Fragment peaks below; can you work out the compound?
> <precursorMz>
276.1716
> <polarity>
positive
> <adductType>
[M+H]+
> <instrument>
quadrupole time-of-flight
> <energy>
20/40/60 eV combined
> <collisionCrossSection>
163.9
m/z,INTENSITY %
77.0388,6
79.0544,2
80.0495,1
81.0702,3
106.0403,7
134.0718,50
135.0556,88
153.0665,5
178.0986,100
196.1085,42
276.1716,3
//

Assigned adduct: [M+H]+. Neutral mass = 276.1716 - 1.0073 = 275.1643 Da.
Against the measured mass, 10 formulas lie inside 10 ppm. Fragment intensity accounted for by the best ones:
C13H26NO3P -2.6 ppm, 98%
C14H26ClNO2 -3.2 ppm, 97%
C15H21N3O2 +3.4 ppm, 100%
C10H22ClN7 +6.5 ppm, 79%
Chosen: C15H21N3O2. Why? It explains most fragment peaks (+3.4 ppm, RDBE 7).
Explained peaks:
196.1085 C9H14N3O2+, loss of C6H8
178.0986 C9H12N3O+, loss of C6H10O
135.0556 C7H7N2O+, loss of C8H15NO
134.0718 C7H8N3+, loss of C8H14O2
106.0403 C5H4N3+, loss of C10H18O2
77.0388 C6H5+, loss of C9H17N3O2
Fragment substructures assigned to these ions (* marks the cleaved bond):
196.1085 *OCCN(*)C(=O)c1n[nH]c2c1CCC2
178.0986 *CCN(*)C(=O)c1n[nH]c2c1CCC2
135.0556 *C(=O)c1n[nH]c2c1CCC2
Compound: O=C(c1n[nH]c2c1CCC2)N1CCOCC12CCCC2; Formula: C15H21N3O2
